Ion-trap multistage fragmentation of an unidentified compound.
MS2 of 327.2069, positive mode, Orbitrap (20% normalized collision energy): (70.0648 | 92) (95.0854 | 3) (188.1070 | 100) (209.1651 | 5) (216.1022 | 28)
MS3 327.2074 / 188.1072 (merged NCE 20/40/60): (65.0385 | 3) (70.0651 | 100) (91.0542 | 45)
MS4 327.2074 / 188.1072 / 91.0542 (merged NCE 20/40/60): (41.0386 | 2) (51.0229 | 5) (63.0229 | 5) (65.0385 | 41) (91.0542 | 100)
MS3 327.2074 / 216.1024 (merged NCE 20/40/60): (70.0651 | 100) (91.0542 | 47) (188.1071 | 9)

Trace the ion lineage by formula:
C20H27N2O2+, minus C8H13NO gives C12H14NO+, minus C5H7NO gives C7H7+
C20H27N2O2+, minus C7H13N gives C13H14NO2+
adduct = [M+H]+
formula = C20H26N2O2
smiles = O=C(NCC1(C2CC2)CC1)C1CCCN1C(=O)Cc1ccccc1
